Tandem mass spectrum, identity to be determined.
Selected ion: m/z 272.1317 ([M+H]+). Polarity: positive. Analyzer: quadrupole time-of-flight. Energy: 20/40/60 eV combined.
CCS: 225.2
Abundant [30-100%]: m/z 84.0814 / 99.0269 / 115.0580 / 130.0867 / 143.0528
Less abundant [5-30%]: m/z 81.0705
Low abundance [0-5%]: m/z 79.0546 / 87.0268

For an [M+H]+ ion, the uncharged species has mass 272.1317 - 1.0073 = 271.1244 Da.
Q: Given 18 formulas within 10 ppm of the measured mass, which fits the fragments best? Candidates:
C13H21NO3S +0.8 ppm, 100%
C8H16F3N5O2 -4.4 ppm, 80%
C7H22N5O2PS +4.6 ppm, 99%
C11H18FN5S -8.4 ppm, 82%
C11H20F3NOS +9.8 ppm, 81%
Most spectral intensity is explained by C13H21NO3S; it sits at +0.8 ppm with RDBE 4.
Going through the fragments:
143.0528 C7H11OS+, loss of C6H11NO2
130.0867 C6H12NO2+, loss of C7H10OS
115.0580 C6H11S+, loss of C7H11NO3
99.0269 C5H7S+, loss of C8H15NO3
84.0814 C5H10N+, loss of C8H12O3S; tetrahydropyridinium (piperidine type)
81.0705 C6H9+, loss of C7H13NO3S
Structural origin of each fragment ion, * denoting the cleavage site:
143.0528 *C(=O)CC1CCSCC1
130.0867 *N1CCCCC1C(=O)O
115.0580 *CC1CCSCC1
99.0269 *C1CCSCC1
Pretty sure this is (2R)-1-[2-(thian-4-yl)acetyl]piperidine-2-carboxylic acid, C13H21NO3S, SMILES C1CCN(C(=O)CC2CCSCC2)C(C(=O)O)C1.
